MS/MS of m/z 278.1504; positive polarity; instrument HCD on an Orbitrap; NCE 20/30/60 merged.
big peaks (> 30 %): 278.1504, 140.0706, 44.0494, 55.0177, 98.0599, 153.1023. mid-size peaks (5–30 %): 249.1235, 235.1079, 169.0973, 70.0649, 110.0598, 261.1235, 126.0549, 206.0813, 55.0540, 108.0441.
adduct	[M+H]+
formula	C14H19N3O3
groups	amide, lactam, primary amine, benzene ring
smiles	NCCOc1ccc(NC(=O)C2CCC(=O)NC2)cc1
